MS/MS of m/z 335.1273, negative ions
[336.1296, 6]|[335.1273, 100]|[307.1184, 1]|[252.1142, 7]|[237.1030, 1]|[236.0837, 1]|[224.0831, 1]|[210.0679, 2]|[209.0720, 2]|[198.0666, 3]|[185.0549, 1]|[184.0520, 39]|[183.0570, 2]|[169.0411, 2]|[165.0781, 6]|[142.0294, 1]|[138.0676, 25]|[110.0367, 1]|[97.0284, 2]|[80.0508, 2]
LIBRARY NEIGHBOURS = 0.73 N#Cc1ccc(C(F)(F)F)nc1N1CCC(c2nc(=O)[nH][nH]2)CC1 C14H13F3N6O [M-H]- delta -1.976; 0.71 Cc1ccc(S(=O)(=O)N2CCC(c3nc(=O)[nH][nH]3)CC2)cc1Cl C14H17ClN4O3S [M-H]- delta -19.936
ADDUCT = [M-H]-
FORMULA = C17H16N6O2
FRAGMENTS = 252.1142 C15H14N3O-, 184.0520 C10H6N3O-, 165.0781 C7H9N4O-, 138.0676 C6H8N3O-
SMILES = O=c1nc(C2CCCN(c3ncnc4c3oc3ccccc34)C2)[nH][nH]1
INSTRUMENT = Bruker timsTOF Pro 2
COLLISION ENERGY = 40 eV
CCS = 185.8
